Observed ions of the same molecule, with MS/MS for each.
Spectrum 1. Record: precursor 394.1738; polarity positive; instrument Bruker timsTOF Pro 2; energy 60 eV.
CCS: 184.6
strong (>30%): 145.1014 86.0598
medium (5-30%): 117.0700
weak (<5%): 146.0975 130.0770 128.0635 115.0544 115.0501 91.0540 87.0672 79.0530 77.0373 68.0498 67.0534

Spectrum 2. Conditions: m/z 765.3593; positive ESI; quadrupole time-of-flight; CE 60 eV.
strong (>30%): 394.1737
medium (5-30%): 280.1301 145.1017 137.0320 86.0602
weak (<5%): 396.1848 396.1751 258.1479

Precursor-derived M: 371.1846 from 394.1738 as [M+Na]+, 371.1850 from 765.3593 as [2M+Na]+.
Formula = C20H25N3O4
Fragments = from the [M+Na]+ precursor, 145.1014 C11H13+, 117.0700 C9H9+, 91.0540 C7H7+, 86.0598 C4H8NO+
Smiles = COCc1nc(C2COCCN2C(=O)Cc2ccc3c(c2)CCCC3)no1
